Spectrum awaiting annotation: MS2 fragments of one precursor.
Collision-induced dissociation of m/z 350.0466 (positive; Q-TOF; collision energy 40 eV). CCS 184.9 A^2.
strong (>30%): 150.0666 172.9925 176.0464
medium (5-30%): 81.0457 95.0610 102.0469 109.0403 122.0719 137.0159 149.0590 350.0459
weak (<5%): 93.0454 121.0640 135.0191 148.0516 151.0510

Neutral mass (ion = [M+H]+): 350.0466 - 1.0073 = 349.0393 Da.
Of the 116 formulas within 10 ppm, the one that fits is C16H13Cl2N3O2 (+2.4 ppm, RDBE 11).
With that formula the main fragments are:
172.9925 C8H7Cl2+, loss of C8H7N3O2
150.0666 C7H8N3O+, loss of C9H6Cl2O
137.0159 C8H6Cl+, loss of C8H8ClN3O2
122.0719 C6H8N3+, loss of C10H6Cl2O2
102.0469 C8H6+, loss of C8H8Cl2N3O2
93.0454 C5H5N2+, loss of C11H9Cl2NO2
Interpreted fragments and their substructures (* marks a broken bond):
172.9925 *C(C)c1ccc(Cl)c(Cl)c1
150.0666 *Nc1cnc2onc(C)c2c1
It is 2-(3,4-dichlorophenyl)-N-{3-methyl-[1,2]oxazolo[5,4-b]pyridin-5-yl}propanamide, C16H13Cl2N3O2; SMILES string Cc1noc2ncc(NC(=O)C(C)c3ccc(Cl)c(Cl)c3)cc12.
The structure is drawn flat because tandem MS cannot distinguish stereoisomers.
